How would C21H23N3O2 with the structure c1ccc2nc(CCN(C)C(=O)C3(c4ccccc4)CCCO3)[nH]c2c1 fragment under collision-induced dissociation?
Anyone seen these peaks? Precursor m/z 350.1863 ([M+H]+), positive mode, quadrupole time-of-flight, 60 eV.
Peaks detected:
30-100%: 77.0386 [C6H5+],105.0338 [C7H5O+]
5-30%: 92.0494 [C6H6N+],133.0764 [C8H9N2+],145.0767 [C9H9N2+],147.0809 [C10H11O+]
